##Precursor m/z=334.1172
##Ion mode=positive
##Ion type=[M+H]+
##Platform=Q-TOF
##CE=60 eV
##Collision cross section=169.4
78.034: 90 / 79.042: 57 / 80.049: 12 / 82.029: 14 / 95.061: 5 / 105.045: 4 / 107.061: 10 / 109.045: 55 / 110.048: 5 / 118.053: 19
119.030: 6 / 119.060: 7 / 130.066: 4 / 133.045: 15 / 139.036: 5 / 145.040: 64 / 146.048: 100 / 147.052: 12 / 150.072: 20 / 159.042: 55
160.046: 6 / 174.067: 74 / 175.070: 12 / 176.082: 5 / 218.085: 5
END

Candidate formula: C17H14F3N3O. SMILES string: c1cccn2c(=O)cc(N(C)Cc3ccccc3C(F)(F)F)nc12.
